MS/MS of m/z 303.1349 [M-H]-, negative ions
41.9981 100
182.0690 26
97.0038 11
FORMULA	C16H20N2O4
DIAGNOSTIC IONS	41.9981 = cyanate
SMILES	COc1cccc(CC2NC(=O)N(C3CCOC3C)C2=O)c1
INSTRUMENT	Orbitrap ID-X
COLLISION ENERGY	60% (normalized)
